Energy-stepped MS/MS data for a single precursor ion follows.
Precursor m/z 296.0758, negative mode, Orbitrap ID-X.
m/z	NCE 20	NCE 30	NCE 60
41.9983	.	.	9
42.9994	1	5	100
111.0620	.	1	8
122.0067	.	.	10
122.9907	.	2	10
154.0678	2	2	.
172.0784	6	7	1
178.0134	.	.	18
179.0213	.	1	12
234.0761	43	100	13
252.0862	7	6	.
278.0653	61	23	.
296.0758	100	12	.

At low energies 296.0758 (C12H15BNO5S-) dominates the spectrum; 42.9994 (BO2-) does so at high energies.
{"adduct": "[M-H]-", "formula": "C12H16BNO5S", "smiles": "O=C(O)CC1CCC(NC(=O)Cc2cccs2)B(O)O1", "name": "Vaborbactam"}
